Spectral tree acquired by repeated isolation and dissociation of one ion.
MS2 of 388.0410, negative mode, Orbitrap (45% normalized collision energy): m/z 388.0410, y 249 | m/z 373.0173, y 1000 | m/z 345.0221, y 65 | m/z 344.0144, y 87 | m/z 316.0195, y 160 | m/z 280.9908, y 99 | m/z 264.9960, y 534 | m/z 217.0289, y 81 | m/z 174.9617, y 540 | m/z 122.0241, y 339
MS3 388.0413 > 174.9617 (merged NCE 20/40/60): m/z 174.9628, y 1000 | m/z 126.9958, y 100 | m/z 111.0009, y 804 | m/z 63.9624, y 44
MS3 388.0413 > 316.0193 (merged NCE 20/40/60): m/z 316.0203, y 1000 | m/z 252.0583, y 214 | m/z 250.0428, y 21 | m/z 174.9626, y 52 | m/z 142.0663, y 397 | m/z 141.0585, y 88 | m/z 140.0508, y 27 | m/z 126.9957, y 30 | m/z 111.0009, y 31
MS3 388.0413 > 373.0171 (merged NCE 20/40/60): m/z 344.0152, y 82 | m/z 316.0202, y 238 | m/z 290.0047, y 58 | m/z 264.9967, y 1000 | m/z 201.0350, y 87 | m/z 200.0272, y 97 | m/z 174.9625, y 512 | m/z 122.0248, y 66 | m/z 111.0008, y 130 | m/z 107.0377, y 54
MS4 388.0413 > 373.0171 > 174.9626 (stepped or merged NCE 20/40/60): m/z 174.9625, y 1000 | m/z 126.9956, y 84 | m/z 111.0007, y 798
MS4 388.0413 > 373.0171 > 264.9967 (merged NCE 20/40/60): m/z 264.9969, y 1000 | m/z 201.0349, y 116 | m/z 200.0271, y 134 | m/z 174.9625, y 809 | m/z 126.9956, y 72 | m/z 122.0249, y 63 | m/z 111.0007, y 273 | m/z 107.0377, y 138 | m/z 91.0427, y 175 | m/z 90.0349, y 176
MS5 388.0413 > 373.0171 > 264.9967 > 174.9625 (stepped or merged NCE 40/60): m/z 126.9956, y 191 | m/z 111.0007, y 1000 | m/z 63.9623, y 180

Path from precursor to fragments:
C19H15ClNO4S- -(C13H11NO2)-> C6H4ClO2S-
C19H15ClNO4S- -(CH3)-> C18H12ClNO4S- -(C12H8NO2)-> C6H4ClO2S-
{"adduct": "[M-H]-", "formula": "C19H16ClNO4S", "name": "4-chloro-N-[4-(4-methoxyphenoxy)phenyl]benzenesulfonamide", "smiles": "COc1ccc(Oc2ccc(NS(=O)(=O)c3ccc(Cl)cc3)cc2)cc1"}
